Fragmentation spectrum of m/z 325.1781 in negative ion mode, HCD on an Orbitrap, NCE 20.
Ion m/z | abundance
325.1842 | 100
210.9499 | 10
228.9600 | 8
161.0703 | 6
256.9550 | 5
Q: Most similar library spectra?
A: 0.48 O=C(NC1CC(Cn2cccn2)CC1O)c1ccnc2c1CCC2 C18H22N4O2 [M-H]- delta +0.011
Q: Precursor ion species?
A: [M-H]-
Q: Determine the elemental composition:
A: C17H22N6O
Q: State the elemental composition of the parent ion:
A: C17H21N6O-
Q: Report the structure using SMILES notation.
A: Cc1nnc2ccc(NCC(c3ccco3)N3CCCCC3)nn12
